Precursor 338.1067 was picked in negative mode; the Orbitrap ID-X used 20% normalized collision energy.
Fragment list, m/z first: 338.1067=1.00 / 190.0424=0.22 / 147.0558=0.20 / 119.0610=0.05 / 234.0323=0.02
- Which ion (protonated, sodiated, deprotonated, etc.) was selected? [M-H]-
- Exact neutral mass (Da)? 339.1138
- Loss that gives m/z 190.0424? C8H8N2O
- So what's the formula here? C19H18ClN3O
- Structural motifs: amide; benzene ring; pyridine; aryl chloride
- What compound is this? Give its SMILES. CC(NC(=O)c1cc(-c2ccc(Cl)cc2)cn1C)c1cccnc1
- What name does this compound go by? 4-(4-CHLOROPHENYL)-1-METHYL-N-[1-(PYRIDIN-3-YL)ETHYL]-1H-PYRROLE-2-CARBOXAMIDE
